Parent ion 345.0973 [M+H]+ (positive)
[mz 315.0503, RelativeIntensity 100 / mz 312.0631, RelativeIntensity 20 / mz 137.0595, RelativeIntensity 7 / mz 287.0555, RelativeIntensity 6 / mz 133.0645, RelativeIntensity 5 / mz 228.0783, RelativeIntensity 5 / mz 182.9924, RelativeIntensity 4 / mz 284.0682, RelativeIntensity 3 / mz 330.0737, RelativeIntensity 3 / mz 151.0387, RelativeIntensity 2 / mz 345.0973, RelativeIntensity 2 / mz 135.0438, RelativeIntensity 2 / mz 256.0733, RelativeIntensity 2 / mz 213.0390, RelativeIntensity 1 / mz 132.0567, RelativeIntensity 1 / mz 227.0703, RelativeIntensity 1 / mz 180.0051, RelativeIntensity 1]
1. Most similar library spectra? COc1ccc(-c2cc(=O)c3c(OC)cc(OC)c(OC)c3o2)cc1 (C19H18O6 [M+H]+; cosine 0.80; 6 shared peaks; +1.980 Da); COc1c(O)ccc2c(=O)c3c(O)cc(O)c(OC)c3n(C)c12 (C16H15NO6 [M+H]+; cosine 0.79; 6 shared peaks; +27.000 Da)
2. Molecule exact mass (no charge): 344.0896
3. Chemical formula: C18H16O7
4. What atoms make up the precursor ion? C18H17O7+
5. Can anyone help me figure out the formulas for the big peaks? 330.0737 C17H14O7+; 315.0503 C16H11O7+; 312.0631 C17H12O6+; 287.0555 C15H11O6+; 284.0682 C16H12O5+
6. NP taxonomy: Shikimates and Phenylpropanoids > Flavonoids
7. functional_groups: phenol; methoxy; benzene ring
8. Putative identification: Nevadensin
9. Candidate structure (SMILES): COc1ccc(-c2cc(=O)c3c(O)c(OC)c(O)c(OC)c3o2)cc1
10. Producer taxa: Mentha x piperita, Limnophila geoffrayi, Ocimum americanum and others
11. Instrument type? Orbitrap ID-X
12. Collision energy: NCE 45
